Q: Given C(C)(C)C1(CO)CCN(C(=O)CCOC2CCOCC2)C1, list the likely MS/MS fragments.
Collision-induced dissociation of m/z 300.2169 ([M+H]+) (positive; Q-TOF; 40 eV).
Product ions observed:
**STRONG, above 30% of base peak** 126.1287 [C8H16N+],144.1391 [C8H18NO+],198.1494 [C11H20NO2+]
**MEDIUM, 5-30%** 109.1016 [C8H13+],156.1389 [C9H18NO+],170.1184 [C9H16NO2+],216.1602 [C11H22NO3+],228.1594 [C12H22NO3+]
Ion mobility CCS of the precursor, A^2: 177.0
